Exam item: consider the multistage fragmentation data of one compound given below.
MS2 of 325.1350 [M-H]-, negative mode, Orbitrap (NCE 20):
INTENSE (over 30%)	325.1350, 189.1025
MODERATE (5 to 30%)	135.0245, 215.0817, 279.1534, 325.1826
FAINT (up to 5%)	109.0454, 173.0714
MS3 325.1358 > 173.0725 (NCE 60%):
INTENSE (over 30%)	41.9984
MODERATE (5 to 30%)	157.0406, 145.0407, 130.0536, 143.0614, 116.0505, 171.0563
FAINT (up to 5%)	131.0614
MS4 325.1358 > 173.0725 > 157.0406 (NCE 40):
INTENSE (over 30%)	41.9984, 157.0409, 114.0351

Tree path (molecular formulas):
C19H18FN2O2- -(C9H9FO)-> C10H9N2O- -(CH4)-> C9H5N2O-
{"formula": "C19H19FN2O2", "smiles": "CC(=O)Nc1cccc2c1CCCN2C(=O)Cc1cccc(F)c1"}
